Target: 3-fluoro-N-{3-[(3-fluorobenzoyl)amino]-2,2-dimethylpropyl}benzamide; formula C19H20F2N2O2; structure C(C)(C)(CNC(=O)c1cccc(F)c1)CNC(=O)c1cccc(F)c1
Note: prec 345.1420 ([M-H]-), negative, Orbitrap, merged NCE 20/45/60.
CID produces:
345.1418 100 C19H19F2N2O2-
249.1027 3
192.0824 2
138.0355 10
95.0298 14 C6H4F-
75.0237 3 C6H3-
41.9981 28 CNO-
